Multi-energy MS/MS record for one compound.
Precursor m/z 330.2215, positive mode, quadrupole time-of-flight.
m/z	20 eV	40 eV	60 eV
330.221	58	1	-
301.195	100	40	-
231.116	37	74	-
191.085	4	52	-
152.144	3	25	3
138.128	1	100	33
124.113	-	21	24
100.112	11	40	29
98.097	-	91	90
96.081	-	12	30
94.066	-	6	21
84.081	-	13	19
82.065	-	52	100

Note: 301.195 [C15H29N2O2S+] is the top peak at low CE, replaced by 82.065 [C5H8N+] once the energy is high.
Q: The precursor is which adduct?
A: [M+H]+
Q: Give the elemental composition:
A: C16H31N3O2S
Q: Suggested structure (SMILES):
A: CC1CCN(S(=O)(=O)N2CCC(C3NCC3(C)C)CC2)CC1
